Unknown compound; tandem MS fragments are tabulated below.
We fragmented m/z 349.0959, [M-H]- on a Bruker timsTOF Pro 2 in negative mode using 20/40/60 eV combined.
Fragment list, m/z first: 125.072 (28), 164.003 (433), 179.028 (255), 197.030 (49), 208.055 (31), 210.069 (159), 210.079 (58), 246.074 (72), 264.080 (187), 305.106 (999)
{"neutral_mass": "350.1033", "precursor_ion": "C17H18ClN2O4-", "fragments": "305.106 C16H18ClN2O2-; 210.079 C10H12NO4-; 210.069 C11H13ClNO-; 179.028 C10H8ClO-; 164.003 C9H5ClO-", "neutral_losses": "CO2 (carbon dioxide) to 305.106", "formula": "C17H19ClN2O4", "rdbe": "9", "groups": "carboxylic acid; amide; benzene ring; aryl chloride", "smiles": "Cc1noc(C)c1N(C)C(=O)CC(C)(C(=O)O)c1ccc(Cl)cc1"}
